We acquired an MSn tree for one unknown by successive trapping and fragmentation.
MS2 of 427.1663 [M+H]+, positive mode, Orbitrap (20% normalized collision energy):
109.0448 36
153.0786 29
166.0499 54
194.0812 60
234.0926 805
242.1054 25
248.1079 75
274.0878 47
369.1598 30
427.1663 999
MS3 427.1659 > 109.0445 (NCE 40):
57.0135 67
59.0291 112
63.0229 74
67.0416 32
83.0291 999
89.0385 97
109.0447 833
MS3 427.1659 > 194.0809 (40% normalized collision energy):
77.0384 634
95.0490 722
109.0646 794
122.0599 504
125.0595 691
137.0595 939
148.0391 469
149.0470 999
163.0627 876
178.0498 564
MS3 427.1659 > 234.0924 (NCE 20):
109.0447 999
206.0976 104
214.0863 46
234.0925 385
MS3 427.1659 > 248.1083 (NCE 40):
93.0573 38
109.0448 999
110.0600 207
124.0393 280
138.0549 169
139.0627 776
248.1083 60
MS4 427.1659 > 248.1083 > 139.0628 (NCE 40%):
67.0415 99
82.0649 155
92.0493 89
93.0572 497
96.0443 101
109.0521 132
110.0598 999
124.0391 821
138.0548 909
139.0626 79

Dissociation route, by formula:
C23H24FN2O5+ -(C16H18N2O5)-> C7H6F+
C23H24FN2O5+ -(C13H12FNO2)-> C10H12NO3+
C23H24FN2O5+ -(C10H11NO3)-> C13H13FNO2+
C23H24FN2O5+ -(C9H9NO3)-> C14H15FNO2+ -(C7H6F)-> C7H9NO2+
1. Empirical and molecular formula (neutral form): C23H23FN2O5
2. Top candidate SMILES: COc1ccc(NC(=O)Cn2cc(OCc3ccccc3F)c(=O)cc2C)c(OC)c1
